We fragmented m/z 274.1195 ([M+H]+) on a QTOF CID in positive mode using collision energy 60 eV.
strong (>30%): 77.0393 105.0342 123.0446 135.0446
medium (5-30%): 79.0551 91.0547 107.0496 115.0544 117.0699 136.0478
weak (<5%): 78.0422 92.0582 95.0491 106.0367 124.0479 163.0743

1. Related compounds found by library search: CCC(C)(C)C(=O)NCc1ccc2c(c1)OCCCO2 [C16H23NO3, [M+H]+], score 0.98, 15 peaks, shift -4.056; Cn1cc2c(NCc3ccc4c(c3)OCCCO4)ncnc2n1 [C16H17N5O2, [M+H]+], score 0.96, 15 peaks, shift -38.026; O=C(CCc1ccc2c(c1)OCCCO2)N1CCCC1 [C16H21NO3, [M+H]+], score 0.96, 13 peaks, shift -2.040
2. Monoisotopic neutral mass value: 273.1113
3. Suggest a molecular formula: C14H15N3O3
4. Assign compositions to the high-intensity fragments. 135.0446 C8H7O2+, 123.0446 C7H7O2+, 105.0342 C7H5O+, 79.0551 C6H7+, 77.0393 C6H5+
5. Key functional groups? benzene ring; pyrimidine
6. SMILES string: Oc1cc(NCc2ccc3c(c2)OCCCO3)ncn1
